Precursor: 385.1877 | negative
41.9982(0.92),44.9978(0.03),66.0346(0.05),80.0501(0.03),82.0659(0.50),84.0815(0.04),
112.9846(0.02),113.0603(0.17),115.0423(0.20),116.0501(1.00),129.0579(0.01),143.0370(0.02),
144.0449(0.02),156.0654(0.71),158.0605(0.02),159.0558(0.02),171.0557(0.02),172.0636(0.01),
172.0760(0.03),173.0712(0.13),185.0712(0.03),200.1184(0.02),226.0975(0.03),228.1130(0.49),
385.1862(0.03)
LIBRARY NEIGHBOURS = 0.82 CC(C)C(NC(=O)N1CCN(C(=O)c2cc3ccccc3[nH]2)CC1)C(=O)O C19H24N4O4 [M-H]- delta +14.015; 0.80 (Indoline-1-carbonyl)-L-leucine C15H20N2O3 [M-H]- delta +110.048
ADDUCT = [M-H]-
FORMULA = C20H26N4O4
SMILES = CCC(C)C(NC(=O)N1CCN(C(=O)c2cc3ccccc3[nH]2)CC1)C(=O)O
INSTRUMENT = Orbitrap ID-X, MSn scans merged into one pseudo-MS2
COLLISION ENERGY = merged NCE 20/30/40/60
